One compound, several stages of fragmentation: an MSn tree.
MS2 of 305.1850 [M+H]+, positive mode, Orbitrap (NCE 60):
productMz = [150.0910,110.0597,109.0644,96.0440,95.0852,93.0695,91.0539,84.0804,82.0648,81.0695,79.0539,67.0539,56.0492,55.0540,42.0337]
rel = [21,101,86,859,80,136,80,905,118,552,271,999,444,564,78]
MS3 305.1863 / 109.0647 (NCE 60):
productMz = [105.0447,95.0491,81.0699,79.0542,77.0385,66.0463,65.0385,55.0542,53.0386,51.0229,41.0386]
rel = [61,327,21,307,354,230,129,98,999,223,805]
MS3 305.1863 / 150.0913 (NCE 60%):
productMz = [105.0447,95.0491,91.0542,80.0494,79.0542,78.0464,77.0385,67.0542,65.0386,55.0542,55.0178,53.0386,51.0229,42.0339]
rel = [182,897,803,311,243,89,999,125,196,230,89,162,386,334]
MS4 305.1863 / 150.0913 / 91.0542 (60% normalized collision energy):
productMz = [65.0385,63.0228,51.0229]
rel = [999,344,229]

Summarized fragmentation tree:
C17H25N2O3+, minus C10H16N2O2 gives C7H9O+
C17H25N2O3+, minus C8H13NO2 gives C9H12NO+, minus C2H5NO gives C7H7+
formula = C17H24N2O3
smiles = CC(O)(CC(=O)N1CCC(Oc2ccccn2)CC1)C1CC1
